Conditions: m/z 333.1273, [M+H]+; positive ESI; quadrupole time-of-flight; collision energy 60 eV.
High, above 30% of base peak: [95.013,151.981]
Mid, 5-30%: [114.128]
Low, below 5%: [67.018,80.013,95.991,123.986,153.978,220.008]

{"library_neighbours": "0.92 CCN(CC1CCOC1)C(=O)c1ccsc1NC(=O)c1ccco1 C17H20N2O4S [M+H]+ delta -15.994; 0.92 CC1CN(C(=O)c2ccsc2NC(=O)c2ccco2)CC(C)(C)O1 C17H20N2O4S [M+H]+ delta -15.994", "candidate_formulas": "C17H20N2O3S (+1.7 ppm), C11H21N6O2PS (+4.8 ppm), C10H25N2O6PS (+8.8 ppm); 73 CHNOPSFCl formulas within 10 ppm", "formula": "C17H20N2O3S", "fragments": "151.981 C6H2NO2S+, 114.128 C7H16N+, 95.013 C5H3O2+", "smiles": "O=C(Nc1ccsc1C(=O)N1CCCCCCC1)c1ccoc1"}
